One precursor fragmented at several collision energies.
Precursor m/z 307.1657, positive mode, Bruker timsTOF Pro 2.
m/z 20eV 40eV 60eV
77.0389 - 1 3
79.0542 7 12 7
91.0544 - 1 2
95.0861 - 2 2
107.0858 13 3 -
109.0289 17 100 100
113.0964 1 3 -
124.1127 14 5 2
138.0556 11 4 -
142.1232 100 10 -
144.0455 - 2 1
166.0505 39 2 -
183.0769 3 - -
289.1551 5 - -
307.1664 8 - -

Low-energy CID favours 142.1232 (C8H16NO+), whereas high-energy CID favours 109.0289 (C6H5O2+).
1. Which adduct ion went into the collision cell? [M+H]+
2. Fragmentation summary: 166.0505 C8H8NO3+; 142.1232 C8H16NO+; 138.0556 C7H8NO2+; 124.1127 C8H14N+; 109.0289 C6H5O2+; 107.0858 C8H11+; 79.0542 C6H7+
3. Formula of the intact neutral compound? C16H22N2O4
4. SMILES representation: Cc1occc1C(=O)NCC(=O)N1CCC(O)C12CCCC2
